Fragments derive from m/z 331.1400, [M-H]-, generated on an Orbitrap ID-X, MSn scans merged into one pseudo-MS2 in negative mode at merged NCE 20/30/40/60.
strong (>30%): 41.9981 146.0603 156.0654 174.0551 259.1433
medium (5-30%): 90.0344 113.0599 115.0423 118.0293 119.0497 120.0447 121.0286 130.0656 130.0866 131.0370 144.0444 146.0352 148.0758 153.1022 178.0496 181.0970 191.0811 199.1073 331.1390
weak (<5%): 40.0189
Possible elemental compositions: C16H23ClF2N2O (+1.7 ppm), C9H25FN6O2S2 (+2.5 ppm), C10H25ClN4O6 (+3.1 ppm), C16H20N4O4 (-3.5 ppm), C8H22ClFN8O3 (-4.4 ppm); 25 CHNOPSFCl formulas within 5 ppm
Candidate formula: C16H20N4O4
Identify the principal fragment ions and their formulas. 130.0866 C6H12NO2-; 120.0447 C7H6NO-; 41.9981 CNO-
Substructure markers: 41.9981 = cyanate
Rings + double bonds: 9
What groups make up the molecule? carboxylic acid; amide; benzene ring
Name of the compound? EiM07-17605
SMILES: CCC(C)C(NC(=O)C(C)n1nnc2ccccc2c1=O)C(=O)O
